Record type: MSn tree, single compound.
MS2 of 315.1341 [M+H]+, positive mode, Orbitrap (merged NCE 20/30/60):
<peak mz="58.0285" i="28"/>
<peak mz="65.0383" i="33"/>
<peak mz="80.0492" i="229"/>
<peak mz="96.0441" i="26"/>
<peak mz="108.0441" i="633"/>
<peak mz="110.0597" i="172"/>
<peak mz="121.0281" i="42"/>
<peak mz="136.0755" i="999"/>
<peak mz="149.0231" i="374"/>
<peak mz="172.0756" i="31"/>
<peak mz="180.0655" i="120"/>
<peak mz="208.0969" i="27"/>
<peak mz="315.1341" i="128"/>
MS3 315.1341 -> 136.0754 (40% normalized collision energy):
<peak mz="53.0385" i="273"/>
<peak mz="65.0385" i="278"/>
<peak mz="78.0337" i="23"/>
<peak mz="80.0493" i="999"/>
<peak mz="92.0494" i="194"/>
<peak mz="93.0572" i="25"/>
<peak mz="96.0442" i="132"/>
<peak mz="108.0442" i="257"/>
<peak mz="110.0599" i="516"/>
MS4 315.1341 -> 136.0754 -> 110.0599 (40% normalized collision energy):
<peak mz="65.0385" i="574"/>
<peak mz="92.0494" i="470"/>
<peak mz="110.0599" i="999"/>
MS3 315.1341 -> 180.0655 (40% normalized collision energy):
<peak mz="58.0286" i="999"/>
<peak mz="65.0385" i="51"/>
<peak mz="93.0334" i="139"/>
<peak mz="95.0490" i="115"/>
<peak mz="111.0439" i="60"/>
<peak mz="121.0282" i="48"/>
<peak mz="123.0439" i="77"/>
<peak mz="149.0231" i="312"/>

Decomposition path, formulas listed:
C17H19N2O4+ -(C9H9NO3)-> C8H10NO+ -(C2H2)-> C6H8NO+
C17H19N2O4+ -(C8H9NO)-> C9H10NO3+
Molecular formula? C17H18N2O4
Report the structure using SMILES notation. CCOc1ncccc1CN(C)C(=O)c1ccc2c(c1)OCO2
Proper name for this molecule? N-[(2-ETHOXYPYRIDIN-3-YL)METHYL]-N-METHYL-2H-1,3-BENZODIOXOLE-5-CARBOXAMIDE
